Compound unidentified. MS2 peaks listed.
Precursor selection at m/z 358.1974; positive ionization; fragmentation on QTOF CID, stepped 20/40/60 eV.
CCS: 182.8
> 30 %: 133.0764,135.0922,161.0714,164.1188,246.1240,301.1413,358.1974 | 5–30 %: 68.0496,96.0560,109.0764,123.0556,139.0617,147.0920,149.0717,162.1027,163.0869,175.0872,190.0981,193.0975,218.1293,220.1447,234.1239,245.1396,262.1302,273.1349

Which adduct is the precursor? [M+H]+. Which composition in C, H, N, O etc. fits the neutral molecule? C17H23N7O2. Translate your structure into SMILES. Cc1c(C2C(C(=O)NCc3cnnn3C)CC(=O)N2C2CC2)cnn1C.
